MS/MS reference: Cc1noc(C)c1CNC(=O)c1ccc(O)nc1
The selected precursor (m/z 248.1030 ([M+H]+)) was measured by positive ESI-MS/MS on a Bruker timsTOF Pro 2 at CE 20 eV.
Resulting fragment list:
s [>30%]	110.0607 [C6H8NO+] 122.0242 [C6H4NO2+] 248.1035 [C12H14N3O3+]
m [5-30%]	68.0504 [C4H6N+] 86.0609 98.0608 [C5H8NO+] 139.0507 [C6H7N2O2+] 151.0507 [C7H7N2O2+]
